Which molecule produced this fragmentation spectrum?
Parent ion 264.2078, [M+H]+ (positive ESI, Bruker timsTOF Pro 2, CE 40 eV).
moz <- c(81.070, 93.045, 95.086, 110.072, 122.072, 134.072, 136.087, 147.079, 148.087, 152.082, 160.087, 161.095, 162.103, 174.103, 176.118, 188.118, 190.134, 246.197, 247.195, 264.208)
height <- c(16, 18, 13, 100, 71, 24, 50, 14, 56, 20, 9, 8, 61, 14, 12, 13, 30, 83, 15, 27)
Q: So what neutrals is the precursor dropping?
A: H2O (water) to 246.197
Q: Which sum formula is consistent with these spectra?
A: C15H25N3O
Q: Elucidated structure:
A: Cc1ccnc(N2CC(C(C)(C)C)CCC2CO)n1
Q: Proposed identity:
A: [5-tert-butyl-1-(4-methylpyrimidin-2-yl)piperidin-2-yl]methanol
